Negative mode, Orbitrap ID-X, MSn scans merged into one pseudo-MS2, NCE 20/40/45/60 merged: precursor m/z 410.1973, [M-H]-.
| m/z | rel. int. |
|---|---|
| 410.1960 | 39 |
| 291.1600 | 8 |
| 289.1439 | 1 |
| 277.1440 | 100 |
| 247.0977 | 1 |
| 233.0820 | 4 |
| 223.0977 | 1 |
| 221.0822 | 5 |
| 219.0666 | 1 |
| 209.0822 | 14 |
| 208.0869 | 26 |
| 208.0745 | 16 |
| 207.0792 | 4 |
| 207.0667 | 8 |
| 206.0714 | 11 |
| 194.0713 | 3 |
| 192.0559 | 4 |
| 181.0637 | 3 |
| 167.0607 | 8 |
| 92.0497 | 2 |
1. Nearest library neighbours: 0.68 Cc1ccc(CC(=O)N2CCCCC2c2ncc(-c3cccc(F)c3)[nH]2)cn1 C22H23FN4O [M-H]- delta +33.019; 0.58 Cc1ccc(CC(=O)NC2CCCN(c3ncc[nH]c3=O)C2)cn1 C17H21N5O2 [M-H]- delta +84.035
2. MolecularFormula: C25H25N5O
3. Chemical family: Organoheterocyclic compounds > Pyrroles > Substituted pyrroles
4. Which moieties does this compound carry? amide; benzene ring; piperidine; pyrimidine
5. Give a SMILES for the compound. c1cccc(-c2cn(CC(=O)Nc3ccccc3)c3c(N4CCCCC4)ncnc23)c1
6. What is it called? N-PHENYL-2-[7-PHENYL-4-(PIPERIDIN-1-YL)-5H-PYRROLO[3,2-D]PYRIMIDIN-5-YL]ACETAMIDE
